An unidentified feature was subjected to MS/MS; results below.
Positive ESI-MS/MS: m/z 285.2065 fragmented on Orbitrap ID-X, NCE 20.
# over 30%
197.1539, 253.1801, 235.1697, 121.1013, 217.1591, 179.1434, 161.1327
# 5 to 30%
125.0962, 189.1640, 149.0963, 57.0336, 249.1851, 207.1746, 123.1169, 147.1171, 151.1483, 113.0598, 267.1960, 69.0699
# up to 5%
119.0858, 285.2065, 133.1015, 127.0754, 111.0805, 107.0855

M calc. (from [M+H]+): 285.2065 - 1.0073 = 284.1992 Da
Within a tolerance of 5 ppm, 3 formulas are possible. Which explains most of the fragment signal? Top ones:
C16H28O4 +1.6 ppm, 63%
C7H22F2N10 -1.7 ppm, 19%
C17H24N4 -3.1 ppm, 27%
The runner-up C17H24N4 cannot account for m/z 197.1539, which C16H28O4 explains as C12H21O2+.
Since C16H28O4 explains more fragment intensity than any rival, it was chosen (+1.6 ppm, RDBE 3).
Fragments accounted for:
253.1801 C15H25O3+, loss of CH4O
235.1697 C15H23O2+, loss of CH6O2
217.1591 C15H21O+, loss of CH8O3
197.1539 C12H21O2+, loss of C4H8O2
189.1640 C14H21+, loss of C2H8O4
179.1434 C12H19O+, loss of C4H10O3
161.1327 C12H17+, loss of C4H12O4
125.0962 C8H13O+, loss of C8H16O3
121.1013 C9H13+, loss of C7H16O4
Fragment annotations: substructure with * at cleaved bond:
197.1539 *C1CCC2OC1(*)OC2CCCCCC
Structural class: Organoheterocyclic compounds / Oxepanes
So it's CCCCCCC1OC23OC1CCC2CCC(O)C3O, which fits C16H28O4.
